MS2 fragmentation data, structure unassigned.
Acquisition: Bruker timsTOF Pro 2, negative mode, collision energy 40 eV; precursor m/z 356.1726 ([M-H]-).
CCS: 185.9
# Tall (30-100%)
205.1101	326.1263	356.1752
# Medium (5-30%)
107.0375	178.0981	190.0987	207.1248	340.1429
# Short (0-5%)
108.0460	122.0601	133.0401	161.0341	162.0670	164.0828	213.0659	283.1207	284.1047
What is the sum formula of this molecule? C18H23N5O3. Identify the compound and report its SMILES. COc1cncc(C(=O)N2CCC(c3cc(O)nc(N(C)C)n3)C2)c1C. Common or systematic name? 2-(dimethylamino)-6-[1-(5-methoxy-4-methylpyridine-3-carbonyl)pyrrolidin-3-yl]pyrimidin-4-ol.
